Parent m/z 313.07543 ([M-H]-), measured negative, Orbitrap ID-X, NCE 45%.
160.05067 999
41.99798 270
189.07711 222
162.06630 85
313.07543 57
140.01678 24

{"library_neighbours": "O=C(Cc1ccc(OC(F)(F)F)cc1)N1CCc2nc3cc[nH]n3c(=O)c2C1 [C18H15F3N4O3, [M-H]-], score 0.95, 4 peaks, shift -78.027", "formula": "C15H14N4O2S", "fragments": "189.07711 C9H9N4O-; 162.06630 C8H8N3O-; 160.05067 C8H6N3O-; 41.99798 CNO-", "groups": "amide; thiophene; pyrazole; pyrimidine", "smiles": "O=C(Cc1cccs1)N1CCc2nc3cc[nH]n3c(=O)c2C1"}
